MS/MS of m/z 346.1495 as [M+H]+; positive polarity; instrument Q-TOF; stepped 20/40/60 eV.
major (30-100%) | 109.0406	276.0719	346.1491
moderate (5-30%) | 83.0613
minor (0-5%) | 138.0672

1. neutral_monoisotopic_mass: 345.1413
2. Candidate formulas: C14H18F3N5O2 (+2.8 ppm), C16H24FNO4S (+3.5 ppm), C13H29Cl2N3OS (+4.0 ppm), C13H26ClF2N3OS (-9.0 ppm); 57 CHNOPSFCl formulas within 10 ppm
3. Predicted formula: C14H18F3N5O2
4. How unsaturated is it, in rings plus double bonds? 7
5. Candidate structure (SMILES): CCC(CC)n1ncc(C(=O)NCc2noc(C(F)(F)F)n2)c1C
6. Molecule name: 5-methyl-1-(pentan-3-yl)-N-{[5-(trifluoromethyl)-1,2,4-oxadiazol-3-yl]methyl}-1H-pyrazole-4-carboxamide
